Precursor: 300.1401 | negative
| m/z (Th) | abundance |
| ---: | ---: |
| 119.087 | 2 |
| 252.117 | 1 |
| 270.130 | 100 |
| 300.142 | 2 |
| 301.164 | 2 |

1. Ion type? [M-H]-
2. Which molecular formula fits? C18H20FNO2
3. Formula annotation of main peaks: 270.130 C17H17FNO-
4. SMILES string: CCC(CO)C(=O)NC(c1ccccc1)c1ccc(F)cc1
5. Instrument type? Bruker timsTOF Pro 2
6. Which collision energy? 20 eV
7. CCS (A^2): 194.4
